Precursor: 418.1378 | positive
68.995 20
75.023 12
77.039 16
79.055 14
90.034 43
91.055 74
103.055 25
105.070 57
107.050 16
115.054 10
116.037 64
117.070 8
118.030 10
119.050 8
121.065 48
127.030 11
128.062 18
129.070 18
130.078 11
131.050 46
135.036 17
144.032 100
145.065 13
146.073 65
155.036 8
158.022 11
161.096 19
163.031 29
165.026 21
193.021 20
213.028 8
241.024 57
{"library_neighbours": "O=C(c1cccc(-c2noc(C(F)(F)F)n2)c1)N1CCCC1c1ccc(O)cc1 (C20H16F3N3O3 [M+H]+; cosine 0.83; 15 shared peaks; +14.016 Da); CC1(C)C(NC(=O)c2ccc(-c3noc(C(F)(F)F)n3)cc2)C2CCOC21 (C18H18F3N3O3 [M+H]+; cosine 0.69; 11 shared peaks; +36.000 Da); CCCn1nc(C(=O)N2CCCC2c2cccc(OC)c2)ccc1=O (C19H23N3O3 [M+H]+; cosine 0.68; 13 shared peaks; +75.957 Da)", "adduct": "[M+H]+", "formula": "C21H18F3N3O3", "fragments": "241.024 C10H4F3N2O2+, 165.026 C8H3F2N2+, 144.032 C8H4N2O+, 131.050 C9H7O+, 121.065 C8H9O+, 105.070 C8H9+, 103.055 C8H7+, 91.055 C7H7+", "smiles": "COc1ccccc1C1(CNC(=O)c2cccc(-c3noc(C(F)(F)F)n3)c2)CC1", "instrument": "Bruker timsTOF Pro 2", "collision_energy": "60 eV", "ccs": "196.1"}
